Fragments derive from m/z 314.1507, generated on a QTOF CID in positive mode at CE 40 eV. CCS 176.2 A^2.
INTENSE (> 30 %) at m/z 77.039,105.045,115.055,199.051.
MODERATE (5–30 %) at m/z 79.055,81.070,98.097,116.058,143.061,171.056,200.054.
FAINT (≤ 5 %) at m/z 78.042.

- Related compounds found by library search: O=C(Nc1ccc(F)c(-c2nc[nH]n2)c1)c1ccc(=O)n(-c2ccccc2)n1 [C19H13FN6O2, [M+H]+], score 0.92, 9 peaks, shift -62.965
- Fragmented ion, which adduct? [M+H]+
- Candidate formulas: C11H25Cl2N5O (-0.6 ppm), C17H19N3O3 (+2.5 ppm), C12H25FNO5P (-6.4 ppm), C17H22ClF2N (+8.1 ppm), C11H24ClN3O5 (+9.5 ppm); 34 CHNOPSFCl formulas within 10 ppm
- Suggest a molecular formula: C17H19N3O3
- What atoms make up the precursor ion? C17H20N3O3+
- What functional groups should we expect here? amide, alcohol, benzene ring, piperidine
- Compound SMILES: CC1CCC(O)CN1C(=O)c1ccc(=O)n(-c2ccccc2)n1
